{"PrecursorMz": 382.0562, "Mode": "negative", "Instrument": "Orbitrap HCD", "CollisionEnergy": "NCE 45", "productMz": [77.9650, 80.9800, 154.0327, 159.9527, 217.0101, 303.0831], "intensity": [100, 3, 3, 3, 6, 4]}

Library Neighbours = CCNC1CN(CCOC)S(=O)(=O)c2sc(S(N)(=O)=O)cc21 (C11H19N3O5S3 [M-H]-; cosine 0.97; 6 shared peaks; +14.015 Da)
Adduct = [M-H]-
Formula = C12H21N3O5S3
Fragments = 303.0831 C12H19N2O3S2-; 217.0101 C7H9N2O2S2-; 159.9527 C4H2NO2S2-; 80.9800 C4HS-; 77.9650 NO2S-
Smiles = CCNC1CN(CCCOC)S(=O)(=O)c2sc(S(N)(=O)=O)cc21
Name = Brinzolamide
